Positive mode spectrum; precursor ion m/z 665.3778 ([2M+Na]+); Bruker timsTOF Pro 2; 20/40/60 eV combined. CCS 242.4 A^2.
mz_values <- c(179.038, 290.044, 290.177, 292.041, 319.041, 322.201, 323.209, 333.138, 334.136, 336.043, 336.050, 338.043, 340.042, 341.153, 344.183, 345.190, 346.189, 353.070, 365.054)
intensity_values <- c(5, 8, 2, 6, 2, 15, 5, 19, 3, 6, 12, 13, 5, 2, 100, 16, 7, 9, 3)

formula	C18H27NO4
rdbe	6
groups	amide, alcohol, methoxy, benzene ring, pyrrolidine
smiles	COC1CC(CO)N(C(=O)CCOc2cc(C)cc(C)c2C)C1
